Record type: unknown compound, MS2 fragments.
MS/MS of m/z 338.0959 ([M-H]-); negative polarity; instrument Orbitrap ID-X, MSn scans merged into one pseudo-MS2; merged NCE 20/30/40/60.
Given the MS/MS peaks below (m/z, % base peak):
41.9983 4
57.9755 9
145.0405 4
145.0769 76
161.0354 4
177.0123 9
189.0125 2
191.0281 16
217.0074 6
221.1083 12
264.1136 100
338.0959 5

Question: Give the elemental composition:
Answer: C18H17N3O2S
Question: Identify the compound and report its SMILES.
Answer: Cc1cccc(C)c1NC(=O)CSc1nc(=O)c2ccccc2[nH]1
